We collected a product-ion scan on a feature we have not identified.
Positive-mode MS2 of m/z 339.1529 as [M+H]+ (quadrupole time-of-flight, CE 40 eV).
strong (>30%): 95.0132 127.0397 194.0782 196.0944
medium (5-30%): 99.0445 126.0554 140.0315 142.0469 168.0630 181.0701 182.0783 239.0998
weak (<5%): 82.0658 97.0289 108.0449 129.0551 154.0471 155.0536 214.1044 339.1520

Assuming [M+H]+, subtracting the adduct gives 339.1529 - 1.0073 = 338.1456 Da for the neutral.
Elemental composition C17H20F2N2O3 (+4.2 ppm, RDBE 8), picked from 52 formulas within 10 ppm.
Interpretation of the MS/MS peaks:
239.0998 C12H13F2N2O+, loss of C5H8O2
196.0944 C11H12F2N+, loss of C6H9NO3
194.0782 C11H10F2N+, loss of C6H11NO3
168.0630 C9H8F2N+, loss of C8H13NO3
142.0469 C7H6F2N+, loss of C10H15NO3
140.0315 C7H4F2N+, loss of C10H17NO3
127.0397 C6H7O3+, loss of C11H14F2N2
99.0445 C5H7O2+, loss of C12H14F2N2O
95.0132 C5H3O2+, loss of C12H18F2N2O
In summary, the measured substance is COC(=O)C1(C(=O)NCC2CCN(c3ccc(F)c(F)c3)C2)CC1, of composition C17H20F2N2O3.
